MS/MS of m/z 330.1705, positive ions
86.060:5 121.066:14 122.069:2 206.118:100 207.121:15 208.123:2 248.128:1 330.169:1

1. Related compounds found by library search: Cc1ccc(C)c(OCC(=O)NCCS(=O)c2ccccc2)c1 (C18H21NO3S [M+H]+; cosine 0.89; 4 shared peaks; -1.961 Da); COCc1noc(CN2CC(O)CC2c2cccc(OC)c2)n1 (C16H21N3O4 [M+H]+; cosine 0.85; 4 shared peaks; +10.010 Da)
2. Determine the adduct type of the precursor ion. [M+H]+
3. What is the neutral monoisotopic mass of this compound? 329.1627
4. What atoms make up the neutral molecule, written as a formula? C19H23NO4
5. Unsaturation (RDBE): 9
6. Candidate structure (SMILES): C1CN(C(=O)CCc2ccc(OC)cc2)C(c2ccc(C)o2)CO1
7. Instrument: Bruker timsTOF Pro 2
8. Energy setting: 20 eV
9. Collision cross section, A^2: 178.6
